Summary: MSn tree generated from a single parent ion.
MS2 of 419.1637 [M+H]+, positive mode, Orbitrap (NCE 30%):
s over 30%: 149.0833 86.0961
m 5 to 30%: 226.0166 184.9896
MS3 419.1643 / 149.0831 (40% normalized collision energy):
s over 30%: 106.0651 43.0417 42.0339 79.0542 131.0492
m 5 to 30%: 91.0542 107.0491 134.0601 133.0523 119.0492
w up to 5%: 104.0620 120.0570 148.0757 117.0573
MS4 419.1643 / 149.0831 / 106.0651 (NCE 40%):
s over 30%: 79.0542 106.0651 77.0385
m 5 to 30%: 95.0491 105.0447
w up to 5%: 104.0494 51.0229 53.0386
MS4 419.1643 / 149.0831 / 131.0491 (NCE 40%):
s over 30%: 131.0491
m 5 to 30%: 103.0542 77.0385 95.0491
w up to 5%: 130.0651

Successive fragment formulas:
C21H27N2O5S+, minus C12H16NO4S gives C9H11NO+, minus C2H3O gives C7H8N+
C21H27N2O5S+, minus C12H16NO4S gives C9H11NO+, minus H4N gives C9H7O+
Formula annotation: C21H26N2O5S
What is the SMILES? COc1ccccc1C(CNS(=O)(=O)c1ccc2c(c1)OCO2)N1CCCCC1
